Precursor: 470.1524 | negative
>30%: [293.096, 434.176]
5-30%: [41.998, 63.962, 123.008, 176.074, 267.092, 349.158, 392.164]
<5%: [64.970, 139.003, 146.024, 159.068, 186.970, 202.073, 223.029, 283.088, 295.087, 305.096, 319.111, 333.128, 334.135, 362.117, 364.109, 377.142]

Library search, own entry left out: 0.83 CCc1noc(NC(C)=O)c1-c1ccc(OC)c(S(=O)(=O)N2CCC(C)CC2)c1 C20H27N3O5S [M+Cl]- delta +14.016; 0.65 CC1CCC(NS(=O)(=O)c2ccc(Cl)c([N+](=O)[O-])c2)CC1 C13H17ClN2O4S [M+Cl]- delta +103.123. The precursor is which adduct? [M+Cl]-. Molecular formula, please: C21H29N3O5S. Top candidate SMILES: CCc1noc(NC(C)=O)c1-c1ccc(OC)c(S(=O)(=O)NC2CCCCCC2)c1. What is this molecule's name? N-{4-[3-(CYCLOHEPTYLSULFAMOYL)-4-METHOXYPHENYL]-3-ETHYL-1,2-OXAZOL-5-YL}ACETAMIDE. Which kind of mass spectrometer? Orbitrap ID-X. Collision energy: merged NCE 15/20/60.
